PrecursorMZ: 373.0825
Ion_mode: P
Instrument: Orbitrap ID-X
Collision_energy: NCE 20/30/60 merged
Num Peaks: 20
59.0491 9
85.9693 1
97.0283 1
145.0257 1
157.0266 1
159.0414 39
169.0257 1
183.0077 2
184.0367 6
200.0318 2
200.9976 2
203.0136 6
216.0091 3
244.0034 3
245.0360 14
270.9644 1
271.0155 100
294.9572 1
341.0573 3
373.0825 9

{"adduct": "[M+H]+", "formula": "C16H15F3N2O3S", "smiles": "CCC(C(=O)Nc1nc(-c2c(F)cc(F)cc2F)c(C)s1)C(=O)OC"}
